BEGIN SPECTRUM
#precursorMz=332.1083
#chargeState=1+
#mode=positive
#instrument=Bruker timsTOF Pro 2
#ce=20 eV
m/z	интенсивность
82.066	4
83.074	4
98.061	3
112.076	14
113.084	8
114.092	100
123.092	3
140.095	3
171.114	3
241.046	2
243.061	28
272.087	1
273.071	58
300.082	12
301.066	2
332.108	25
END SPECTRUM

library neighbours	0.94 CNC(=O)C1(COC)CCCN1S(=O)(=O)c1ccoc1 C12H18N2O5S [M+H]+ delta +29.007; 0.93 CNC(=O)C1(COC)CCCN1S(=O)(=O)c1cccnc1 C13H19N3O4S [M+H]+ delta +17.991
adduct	[M+H]+
candidate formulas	C13H18FN3O4S (+2.5 ppm), C18H15F2NO3 (-2.9 ppm), C12H17F4NO5 (-9.9 ppm); 67 CHNOPSFCl formulas within 10 ppm
formula	C13H18FN3O4S
fragments	300.082 C12H15FN3O3S+, 273.071 C11H14FN2O3S+, 243.061 C10H12FN2O2S+, 114.092 C6H12NO+, 113.084 C6H11NO+, 112.076 C6H10NO+, 83.074 C5H9N+, 82.066 C5H8N+
smiles	CNC(=O)C1(COC)CCCN1S(=O)(=O)c1cncc(F)c1
